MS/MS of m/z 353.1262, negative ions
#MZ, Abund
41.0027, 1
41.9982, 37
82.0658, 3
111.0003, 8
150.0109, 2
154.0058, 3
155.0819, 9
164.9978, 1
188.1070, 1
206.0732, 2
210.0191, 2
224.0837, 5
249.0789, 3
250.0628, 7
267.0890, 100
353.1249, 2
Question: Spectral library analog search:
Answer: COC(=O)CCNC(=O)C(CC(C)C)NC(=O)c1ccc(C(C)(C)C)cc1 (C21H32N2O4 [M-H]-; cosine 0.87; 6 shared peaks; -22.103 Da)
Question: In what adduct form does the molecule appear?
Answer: [M-H]-
Question: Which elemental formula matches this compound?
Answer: C17H23ClN2O4
Question: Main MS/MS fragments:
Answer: 267.0890 C13H16ClN2O2-; 250.0628 C13H13ClNO2-; 224.0837 C12H15ClNO-; 155.0819 C7H11N2O2-; 111.0003 C6H4Cl-; 41.9982 CNO-
Question: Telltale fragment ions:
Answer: 41.9982 = cyanate
Question: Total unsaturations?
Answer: 7
Question: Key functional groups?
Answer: ester; amide; methoxy; benzene ring; aryl chloride
Question: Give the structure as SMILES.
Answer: COC(=O)CCNC(=O)C(CC(C)C)NC(=O)c1ccc(Cl)cc1
Question: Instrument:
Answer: Orbitrap ID-X, MSn scans merged into one pseudo-MS2
Question: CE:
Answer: stepped or merged NCE 15/20/40/60
